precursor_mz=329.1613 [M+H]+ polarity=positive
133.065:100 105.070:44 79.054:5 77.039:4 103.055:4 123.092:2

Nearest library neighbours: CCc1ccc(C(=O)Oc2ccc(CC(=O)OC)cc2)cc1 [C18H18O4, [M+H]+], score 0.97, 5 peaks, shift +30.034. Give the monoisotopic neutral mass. 328.1535. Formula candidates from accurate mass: C17H20N4O3 (+1.5 ppm), C15H17FN8 (-6.1 ppm), C13H16N10O (+9.7 ppm); 44 CHNOPSFCl formulas within 10 ppm. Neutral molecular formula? C17H20N4O3. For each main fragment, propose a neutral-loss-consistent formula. 133.065 C9H9O+; 105.070 C8H9+; 103.055 C8H7+; 77.039 C6H5+. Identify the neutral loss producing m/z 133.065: C8H12N4O2. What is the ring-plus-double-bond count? 10. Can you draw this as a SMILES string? Cc1ccc(C(=O)N2CCCC(n3cc(C(=O)O)nn3)C2)cc1C. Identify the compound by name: 1-[1-(3,4-dimethylbenzoyl)piperidin-3-yl]-1H-1,2,3-triazole-4-carboxylic acid. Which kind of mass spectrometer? Bruker timsTOF Pro 2. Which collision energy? 40 eV. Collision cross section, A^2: 181.6.
